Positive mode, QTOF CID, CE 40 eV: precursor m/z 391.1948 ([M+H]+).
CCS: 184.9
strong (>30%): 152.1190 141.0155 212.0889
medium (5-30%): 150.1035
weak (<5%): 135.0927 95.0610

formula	C20H24F2N4O2
smiles	Fc1cccc(F)c1C(=O)NC(C(=O)N1CCC(c2ccn[nH]2)CC1)C(C)C
name	2,6-difluoro-N-{3-methyl-1-oxo-1-[4-(1H-pyrazol-5-yl)piperidin-1-yl]butan-2-yl}benzamide
